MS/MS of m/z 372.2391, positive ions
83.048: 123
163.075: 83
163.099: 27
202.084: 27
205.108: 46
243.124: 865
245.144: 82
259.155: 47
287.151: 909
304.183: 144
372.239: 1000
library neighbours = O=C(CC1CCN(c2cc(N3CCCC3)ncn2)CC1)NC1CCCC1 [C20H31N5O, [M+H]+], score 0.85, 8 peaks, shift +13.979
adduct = [M+H]+
candidate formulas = C16H34FNO7 (-0.3 ppm), C20H29N5O2 (-0.8 ppm), C23H33NOS (+9.5 ppm); 30 CHNOPSFCl formulas within 10 ppm
formula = C20H29N5O2
fragments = 287.151 C15H19N4O2+, 205.108 C10H13N4O+, 83.048 C5H7O+
name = 1-[(5-cyclopropyl-1,2,4-oxadiazol-3-yl)methyl]-4-(1-ethyl-2,5-dimethyl-1H-pyrrole-3-carbonyl)-1,4-diazepane
smiles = CCn1c(C)cc(C(=O)N2CCCN(Cc3noc(C4CC4)n3)CC2)c1C
instrument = Bruker timsTOF Pro 2
collision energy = 40 eV
ccs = 201.8
